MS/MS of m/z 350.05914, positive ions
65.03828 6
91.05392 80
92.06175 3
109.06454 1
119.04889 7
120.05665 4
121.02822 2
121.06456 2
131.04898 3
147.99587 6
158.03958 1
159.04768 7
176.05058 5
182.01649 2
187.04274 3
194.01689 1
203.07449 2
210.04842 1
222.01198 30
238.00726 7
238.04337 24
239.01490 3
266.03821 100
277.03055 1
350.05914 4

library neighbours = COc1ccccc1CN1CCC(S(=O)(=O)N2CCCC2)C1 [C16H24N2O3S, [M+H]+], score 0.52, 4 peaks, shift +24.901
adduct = [M+H]+
neutral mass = 349.0517
formula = C17H13ClFNO4
fragments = 266.03821 C13H10ClFNO2+, 222.01198 C11H6ClFNO+, 91.05392 C7H7+
groups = ester, benzene ring, pyridine, aryl fluoride, aryl chloride, alkyne
name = Clodinafop-Propargyl
smiles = C#CCOC(=O)C(C)Oc1ccc(Oc2ncc(Cl)cc2F)cc1
instrument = Orbitrap ID-X
collision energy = stepped or merged NCE 20/30/60
